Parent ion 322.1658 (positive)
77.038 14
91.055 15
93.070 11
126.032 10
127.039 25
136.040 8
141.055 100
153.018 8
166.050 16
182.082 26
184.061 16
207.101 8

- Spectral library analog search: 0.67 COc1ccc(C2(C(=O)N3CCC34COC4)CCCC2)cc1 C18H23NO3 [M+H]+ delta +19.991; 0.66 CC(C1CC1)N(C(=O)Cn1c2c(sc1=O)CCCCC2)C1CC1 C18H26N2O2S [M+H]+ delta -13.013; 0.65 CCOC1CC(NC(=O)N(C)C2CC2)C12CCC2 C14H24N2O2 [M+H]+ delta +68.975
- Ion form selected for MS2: [M+H]+
- Uncharged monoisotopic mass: 321.1576
- Candidate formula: C17H23NO5
- Molecular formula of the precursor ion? C17H24NO5+
- Assigned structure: CCOC1CC(N(C)C(=O)c2cc(=O)c(OC)co2)C12CCC2
- What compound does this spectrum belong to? N-{3-ethoxyspiro[3.3]heptan-1-yl}-5-methoxy-N-methyl-4-oxo-4H-pyran-2-carboxamide
- Instrument: Bruker timsTOF Pro 2
- Collision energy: 40 eV
- Collision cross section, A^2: 181.2
